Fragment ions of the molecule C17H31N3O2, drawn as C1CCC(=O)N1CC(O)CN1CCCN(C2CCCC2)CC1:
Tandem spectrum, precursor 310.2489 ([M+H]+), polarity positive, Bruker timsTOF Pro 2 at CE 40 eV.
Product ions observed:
- strong [>30%]: 98.0607 [C5H8NO+] / 142.0870 [C7H12NO2+]
- medium [5-30%]: 112.1128 [C7H14N+] / 124.0763 [C7H10NO+] / 126.1285 [C8H16N+] / 139.1236 [C8H15N2+] / 179.1551 [C11H19N2+] / 207.1865 [C13H23N2+] / 310.2494 [C17H32N3O2+]
- weak [<5%]: 70.0662 [C4H8N+] / 96.0817 [C6H10N+] / 111.0929 [C6H11N2+] / 124.1129 [C8H14N+] / 185.1292 [C9H17N2O2+] / 199.1451 [C10H19N2O2+] / 242.1875 [C12H24N3O2+]
Ion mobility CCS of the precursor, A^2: 171.1
